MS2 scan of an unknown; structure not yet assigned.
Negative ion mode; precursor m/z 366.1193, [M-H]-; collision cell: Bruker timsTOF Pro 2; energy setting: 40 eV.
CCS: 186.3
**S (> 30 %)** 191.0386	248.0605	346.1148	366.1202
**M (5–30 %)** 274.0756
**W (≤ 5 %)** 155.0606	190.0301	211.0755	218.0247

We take [M-H]-, so the intact neutral weighs 366.1193 + 1.0073 = 367.1266 Da.
Formula: C18H20ClF2N3O, +0.8 ppm, RDBE 9 (one of 91 candidates at 10 ppm).
Annotated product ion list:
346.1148 C18H18ClFN3O-, loss of hydrogen fluoride (FH)
274.0756 C14H13ClN3O-, loss of C4H6F2
248.0605 C12H11ClN3O-, loss of C6H8F2
211.0755 C12H9N3O-, loss of C6H10ClF2
191.0386 C10H8ClN2-, loss of C8H11F2NO
Candidate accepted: Cc1[nH]c(-c2cccc(Cl)c2)nc1C(=O)N(C)C1CCC(F)(F)CC1, C18H20ClF2N3O.
